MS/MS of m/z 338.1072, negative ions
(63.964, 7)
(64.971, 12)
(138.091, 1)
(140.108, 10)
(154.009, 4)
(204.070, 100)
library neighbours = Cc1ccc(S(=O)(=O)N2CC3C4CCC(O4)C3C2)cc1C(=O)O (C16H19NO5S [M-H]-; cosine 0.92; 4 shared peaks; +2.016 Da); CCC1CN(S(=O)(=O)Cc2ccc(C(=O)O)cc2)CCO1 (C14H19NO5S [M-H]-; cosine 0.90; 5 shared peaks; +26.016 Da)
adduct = [M-H]-
formula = C16H21NO5S
smiles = Cc1ccc(S(=O)(=O)N2CC3(CCC3)OCC2C)cc1C(=O)O
instrument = Bruker timsTOF Pro 2
collision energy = 40 eV
ccs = 178.9
